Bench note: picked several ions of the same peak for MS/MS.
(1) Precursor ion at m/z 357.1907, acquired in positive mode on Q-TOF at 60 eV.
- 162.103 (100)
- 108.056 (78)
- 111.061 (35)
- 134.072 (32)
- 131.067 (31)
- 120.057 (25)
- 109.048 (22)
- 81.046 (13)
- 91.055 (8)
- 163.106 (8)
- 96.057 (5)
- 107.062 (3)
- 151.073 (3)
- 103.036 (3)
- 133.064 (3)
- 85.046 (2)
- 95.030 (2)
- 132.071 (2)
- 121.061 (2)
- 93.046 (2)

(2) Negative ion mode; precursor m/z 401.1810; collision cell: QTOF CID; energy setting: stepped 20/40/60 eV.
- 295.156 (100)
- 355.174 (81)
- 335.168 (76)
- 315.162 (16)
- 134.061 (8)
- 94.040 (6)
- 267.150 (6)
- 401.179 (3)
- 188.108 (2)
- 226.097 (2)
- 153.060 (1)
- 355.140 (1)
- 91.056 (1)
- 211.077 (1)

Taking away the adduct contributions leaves 356.1834 from 357.1907 as [M+H]+; 356.1828 from 401.1810 as [M+HCOO]-.
What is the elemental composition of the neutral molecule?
C17H23F3N4O
Major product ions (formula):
from the [M+H]+ precursor, 151.073 C7H10F3+, 133.064 C9H9O+, 131.067 C7H9F2+, 103.036 C5H5F2+
Structure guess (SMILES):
O=C(NCC1CCCN1c1cccnn1)C1CCCCC1C(F)(F)F
